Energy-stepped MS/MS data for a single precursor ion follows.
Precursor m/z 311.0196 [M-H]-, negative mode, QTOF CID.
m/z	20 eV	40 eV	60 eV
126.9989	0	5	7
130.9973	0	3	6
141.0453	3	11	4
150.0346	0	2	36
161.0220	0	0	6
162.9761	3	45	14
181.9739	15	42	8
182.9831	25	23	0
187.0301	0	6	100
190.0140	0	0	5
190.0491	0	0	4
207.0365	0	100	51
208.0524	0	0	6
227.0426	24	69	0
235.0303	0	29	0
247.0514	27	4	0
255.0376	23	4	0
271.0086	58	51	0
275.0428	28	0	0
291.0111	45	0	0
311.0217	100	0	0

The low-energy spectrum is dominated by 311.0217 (C14H7ClF3N2O-), the high-energy spectrum by 187.0301 (C13H3N2-).
Assign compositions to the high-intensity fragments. 291.0111 C14H6ClF2N2O-, 275.0428 C14H6F3N2O-, 271.0086 C14H5ClFN2O-, 255.0376 C14H5F2N2O-, 235.0303 C14H4FN2O-, 227.0426 C13H5F2N2-, 187.0301 C13H3N2-. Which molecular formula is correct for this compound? C14H8ClF3N2O. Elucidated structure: c1cc(Cn2cc(C(F)(F)F)cc(Cl)c2=O)ccc1C#N.
